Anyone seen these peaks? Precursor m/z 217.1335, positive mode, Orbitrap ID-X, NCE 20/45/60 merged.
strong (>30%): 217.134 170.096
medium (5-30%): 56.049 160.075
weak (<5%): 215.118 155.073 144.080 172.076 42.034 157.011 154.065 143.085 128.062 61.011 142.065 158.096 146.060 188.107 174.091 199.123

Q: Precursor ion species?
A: [M+H]+
Q: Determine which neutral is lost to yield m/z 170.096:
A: CH5NO
Q: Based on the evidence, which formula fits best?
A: C13H16N2O
Q: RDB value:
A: 7
Q: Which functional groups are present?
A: lactam, secondary amine, benzene ring, piperidine
Q: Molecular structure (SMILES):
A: Cc1ccc2c(c1)NC(=O)C21CCNCC1
